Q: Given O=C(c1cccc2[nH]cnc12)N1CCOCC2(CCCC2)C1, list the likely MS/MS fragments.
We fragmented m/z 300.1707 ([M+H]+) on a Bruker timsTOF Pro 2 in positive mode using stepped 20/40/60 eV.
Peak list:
high, above 30% of base peak: 145.0402 [C8H5N2O+]; 117.0451 [C7H5N2+]; 300.1714 [C17H22N3O2+]
mid, 5-30%: 90.0341; 188.0821 [C10H10N3O+]
low, below 5%: 144.0562 [C8H6N3+]; 206.0926 [C10H12N3O2+]
CCS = 170.9
